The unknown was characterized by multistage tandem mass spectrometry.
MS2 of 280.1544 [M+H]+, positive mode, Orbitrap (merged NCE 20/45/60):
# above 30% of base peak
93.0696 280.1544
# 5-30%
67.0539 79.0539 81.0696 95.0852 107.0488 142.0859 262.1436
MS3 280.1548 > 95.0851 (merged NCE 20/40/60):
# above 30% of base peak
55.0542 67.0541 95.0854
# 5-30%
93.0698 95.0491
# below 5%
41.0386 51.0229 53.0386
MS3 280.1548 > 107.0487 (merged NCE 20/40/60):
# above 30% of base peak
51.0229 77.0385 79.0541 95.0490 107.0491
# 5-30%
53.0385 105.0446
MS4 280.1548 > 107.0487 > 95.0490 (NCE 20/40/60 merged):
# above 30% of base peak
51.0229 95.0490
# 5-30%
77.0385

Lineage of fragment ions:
C15H22NO4+ -(C8H11NO4)-> C7H11+
C15H22NO4+ -(C8H15NO3)-> C7H7O+ -(C)-> C6H7O+
{"formula": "C15H21NO4", "smiles": "O=C(NC1CC=CCC1C(=O)O)C1CCC2CC1CO2"}
